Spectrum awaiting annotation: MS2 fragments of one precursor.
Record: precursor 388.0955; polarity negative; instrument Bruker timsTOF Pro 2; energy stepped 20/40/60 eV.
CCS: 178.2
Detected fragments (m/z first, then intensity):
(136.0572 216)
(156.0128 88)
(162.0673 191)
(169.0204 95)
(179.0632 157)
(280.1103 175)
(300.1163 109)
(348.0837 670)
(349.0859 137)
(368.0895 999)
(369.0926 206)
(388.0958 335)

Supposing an [M-H]- ion, M works out to 388.0955 + 1.0073 = 389.1028 Da.
There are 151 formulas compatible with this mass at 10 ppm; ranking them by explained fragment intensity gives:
C17H22F2NO3PS +0.4 ppm, 100%
C16H18F3N3O3S +1.7 ppm, 100%
C13H23Cl2F2N5S +2.2 ppm, 94%
C14H20F5N3S2 +2.3 ppm, 94%
C18H22ClF2NO2S 0.0 ppm, 93%
Parsimony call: C16H18F3N3O3S (+1.7 ppm, RDBE 8) beats C17H22F2NO3PS, which covers the fragments equally but needs more heteroatom kinds.
Reading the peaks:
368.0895 C16H16F2N3O3S-, loss of hydrogen fluoride (FH)
348.0837 C16H15FN3O3S-, loss of F2H2
156.0128 C6H6NO2S-, loss of C10H11F3N2O
136.0572 C8H7FN-, loss of C8H10F2N2O3S
Observed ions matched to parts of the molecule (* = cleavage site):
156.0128 *c1ccc(S(N)(=O)=O)cc1
Conclusion: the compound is Cc1cc(C(=O)NCc2ccc(S(N)(=O)=O)cc2)c(C)n1CC(F)(F)F, formula C16H18F3N3O3S.
